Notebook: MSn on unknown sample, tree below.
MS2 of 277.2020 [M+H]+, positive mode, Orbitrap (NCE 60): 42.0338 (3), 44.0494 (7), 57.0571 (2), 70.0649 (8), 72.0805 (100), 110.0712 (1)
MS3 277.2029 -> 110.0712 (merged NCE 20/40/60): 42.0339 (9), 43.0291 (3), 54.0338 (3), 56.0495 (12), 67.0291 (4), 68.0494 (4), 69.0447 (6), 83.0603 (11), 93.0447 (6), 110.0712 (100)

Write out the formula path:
C15H25N4O+ -(C10H17NO)-> C5H8N3+
1. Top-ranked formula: C15H24N4O
2. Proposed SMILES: CN(C)CCn1ccc(NC(=O)C2CC23CCCC3)n1
3. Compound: N-{1-[2-(dimethylamino)ethyl]-1H-pyrazol-3-yl}spiro[2.4]heptane-1-carboxamide
